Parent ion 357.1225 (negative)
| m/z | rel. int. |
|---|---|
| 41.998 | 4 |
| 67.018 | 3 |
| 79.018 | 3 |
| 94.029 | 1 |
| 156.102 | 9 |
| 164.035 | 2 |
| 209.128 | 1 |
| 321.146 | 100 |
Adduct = [M+Cl]-
Candidate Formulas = C15H28FO2PS (-0.2 ppm), C16H22N2O5 (+0.7 ppm), C17H18N6O (-3.4 ppm), C9H20ClFN10 (-4.3 ppm); 20 CHNOPSFCl formulas within 5 ppm
Formula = C16H22N2O5
Precursor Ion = C16H22ClN2O5-
Diagnostic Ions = 41.998 = cyanate
Smiles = CC(NC(=O)c1ccco1)C(=O)N1CCCC(CCC(=O)O)C1
Instrument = Orbitrap ID-X
Collision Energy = NCE 15/20/60 merged
